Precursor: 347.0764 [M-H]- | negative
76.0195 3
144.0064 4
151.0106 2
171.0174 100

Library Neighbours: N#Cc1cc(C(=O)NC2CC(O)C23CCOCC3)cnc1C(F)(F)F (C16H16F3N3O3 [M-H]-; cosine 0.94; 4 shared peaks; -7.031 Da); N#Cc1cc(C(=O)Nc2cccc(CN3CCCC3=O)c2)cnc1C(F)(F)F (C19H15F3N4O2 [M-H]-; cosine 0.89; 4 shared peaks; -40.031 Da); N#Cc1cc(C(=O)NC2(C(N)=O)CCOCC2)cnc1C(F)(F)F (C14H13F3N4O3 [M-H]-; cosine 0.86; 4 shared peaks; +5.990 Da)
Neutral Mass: 348.0834
Candidate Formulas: C16H11F3N4O2 (+0.8 ppm), C11H14F6N4S (-1.9 ppm), C11H22Cl2N2O6 (-5.2 ppm), C9H22FN4O3PS2 (-5.2 ppm), C10H14ClFN8O3 (-7.1 ppm); 113 CHNOPSFCl formulas within 10 ppm
Formula: C16H11F3N4O2
Precursor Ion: C16H10F3N4O2-
Fragments: 171.0174 C7H2F3N2-, 144.0064 C6HF3N-, 76.0195 C5H2N-
Smiles: N#Cc1cc(C(=O)Nc2cnc3c(c2)COCC3)cnc1C(F)(F)F
Instrument: Bruker timsTOF Pro 2
Collision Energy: 40 eV
Ccs: 177.6
